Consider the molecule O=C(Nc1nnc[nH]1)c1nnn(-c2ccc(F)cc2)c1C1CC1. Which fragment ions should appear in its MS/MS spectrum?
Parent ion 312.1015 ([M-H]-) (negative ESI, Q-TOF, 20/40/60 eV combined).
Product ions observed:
big peaks (> 30 %): 109.0157, 174.0732
mid-size peaks (5–30 %): 93.0202, 147.0679, 201.0848, 202.0668, 256.0993
small peaks (≤ 5 %): 82.0294, 134.0420, 159.0339, 172.0431, 241.0649, 257.0855, 284.0929, 312.1025
